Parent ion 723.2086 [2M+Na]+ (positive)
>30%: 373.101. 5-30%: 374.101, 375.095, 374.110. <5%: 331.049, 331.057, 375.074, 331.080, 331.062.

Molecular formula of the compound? C17H19FN2O3S. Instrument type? Bruker timsTOF Pro 2. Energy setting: 40 eV. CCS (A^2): 264.2.
